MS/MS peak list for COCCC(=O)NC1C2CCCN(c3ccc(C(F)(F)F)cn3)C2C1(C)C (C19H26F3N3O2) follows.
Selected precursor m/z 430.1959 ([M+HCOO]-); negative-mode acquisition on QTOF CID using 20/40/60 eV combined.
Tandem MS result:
mass:102.055 relInt:32
mass:161.032 relInt:402
mass:352.162 relInt:65
mass:352.169 relInt:32
mass:384.189 relInt:1000
mass:430.197 relInt:23
